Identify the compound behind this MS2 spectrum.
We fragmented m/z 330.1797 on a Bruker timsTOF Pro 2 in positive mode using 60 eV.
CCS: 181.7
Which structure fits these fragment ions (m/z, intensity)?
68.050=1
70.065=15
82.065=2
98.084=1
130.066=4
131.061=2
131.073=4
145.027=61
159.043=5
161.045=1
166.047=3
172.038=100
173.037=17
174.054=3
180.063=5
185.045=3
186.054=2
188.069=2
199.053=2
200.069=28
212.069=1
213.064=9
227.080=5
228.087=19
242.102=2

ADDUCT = [M+H]+
FORMULA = C16H22F3N3O
SMILES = c1(C(F)(F)F)cccc(N2CCN(CCC(=O)NCC)CC2)c1
